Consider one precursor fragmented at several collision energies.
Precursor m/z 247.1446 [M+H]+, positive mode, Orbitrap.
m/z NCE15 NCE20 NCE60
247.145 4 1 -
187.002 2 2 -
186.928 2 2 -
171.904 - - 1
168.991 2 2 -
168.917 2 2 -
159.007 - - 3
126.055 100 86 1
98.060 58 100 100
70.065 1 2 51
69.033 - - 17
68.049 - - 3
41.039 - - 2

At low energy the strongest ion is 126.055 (C6H8NO2+), but at high energy 98.060 (C5H8NO+) outgrows it.
Assign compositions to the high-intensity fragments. 126.055 C6H8NO2+; 98.060 C5H8NO+; 70.065 C4H8N+; 69.033 C4H5O+
Formula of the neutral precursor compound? C14H18N2O2
Q: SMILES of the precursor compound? Cc1cccc(C)c1NC(=O)CN1CCCC1=O
Compound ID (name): Nefiracetam
